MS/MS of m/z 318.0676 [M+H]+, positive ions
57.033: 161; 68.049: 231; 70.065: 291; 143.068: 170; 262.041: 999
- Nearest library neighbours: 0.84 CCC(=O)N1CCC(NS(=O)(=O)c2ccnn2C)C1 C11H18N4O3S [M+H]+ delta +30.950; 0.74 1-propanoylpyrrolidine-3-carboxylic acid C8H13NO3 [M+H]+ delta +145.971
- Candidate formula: C12H16ClN3O3S
- Peak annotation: 262.041 C9H13ClN3O2S+; 70.065 C4H8N+; 68.049 C4H6N+; 57.033 C3H5O+
- Can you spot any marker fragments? 70.065 = pyrrolinium (proline/pyrrolidine immonium)
- Structure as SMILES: C1CN(C(=O)CC)CC1NS(=O)(=O)c1cncc(Cl)c1
- Instrument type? Orbitrap ID-X
- CE: NCE 30
